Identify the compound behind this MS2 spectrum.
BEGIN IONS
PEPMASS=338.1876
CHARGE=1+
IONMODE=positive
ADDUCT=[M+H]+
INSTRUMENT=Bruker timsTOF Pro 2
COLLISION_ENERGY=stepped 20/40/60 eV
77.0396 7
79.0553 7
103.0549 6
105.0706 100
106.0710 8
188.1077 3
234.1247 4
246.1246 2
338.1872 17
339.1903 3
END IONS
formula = C20H23N3O2
smiles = Cc1ccc(CN2C(=O)CCC2C(=O)NC(C)c2ccccn2)cc1
name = 1-[(4-methylphenyl)methyl]-5-oxo-N-[1-(pyridin-2-yl)ethyl]pyrrolidine-2-carboxamide
